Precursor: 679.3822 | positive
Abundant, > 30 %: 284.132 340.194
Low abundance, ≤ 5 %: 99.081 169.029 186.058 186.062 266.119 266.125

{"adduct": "[2M+H]+", "formula": "C18H29NO3S", "fragments": "340.194 C18H30NO3S+; 284.132 C14H22NO3S+", "smiles": "CC(C)(C)OC1CC(NCc2ccc(S(C)(=O)=O)cc2)C1(C)C", "instrument": "Bruker timsTOF Pro 2", "collision_energy": "40 eV", "ccs": "266.1"}
